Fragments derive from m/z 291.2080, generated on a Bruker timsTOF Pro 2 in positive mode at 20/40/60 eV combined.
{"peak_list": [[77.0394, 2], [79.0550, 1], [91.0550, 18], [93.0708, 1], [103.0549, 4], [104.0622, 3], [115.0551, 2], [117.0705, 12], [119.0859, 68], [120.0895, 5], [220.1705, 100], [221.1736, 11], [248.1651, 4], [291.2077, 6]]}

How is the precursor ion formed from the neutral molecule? [M+H]+. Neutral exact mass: 290.1994. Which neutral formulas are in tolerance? C16H31ClO2 (-1.8 ppm), C10H26N8S (+2.1 ppm), C17H26N2O2 (+4.5 ppm), C10H23FN8O (+9.8 ppm); 10 CHNOPSFCl formulas within 10 ppm. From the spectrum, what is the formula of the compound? C17H26N2O2. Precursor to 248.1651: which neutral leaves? C2H5N. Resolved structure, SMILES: Cc1ccc(CCN(CC2CCCO2)C(=O)C(C)N)cc1.
